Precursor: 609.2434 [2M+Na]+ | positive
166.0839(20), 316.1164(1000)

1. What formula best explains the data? C15H19NO5
2. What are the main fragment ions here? 316.1164 C15H19NNaO5+
3. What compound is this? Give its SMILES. COc1ccc(C(=O)N(CC(C)C(=O)O)C2CC2)c(O)c1
4. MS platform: Bruker timsTOF Pro 2
5. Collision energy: 20 eV
6. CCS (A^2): 226.9
